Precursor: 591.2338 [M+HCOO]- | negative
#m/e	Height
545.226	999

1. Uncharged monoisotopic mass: 546.2355
2. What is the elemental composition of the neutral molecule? C30H29F3N6O
3. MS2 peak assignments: 545.226 C30H28F3N6O-
4. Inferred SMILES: CCc1ccc(C(=O)Nc2cc(CN3CCN(C)CC3)cc(C(F)(F)F)c2)cc1C#Cc1cnc2ccnn2c1
5. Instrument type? Orbitrap ID-X
6. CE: NCE 15
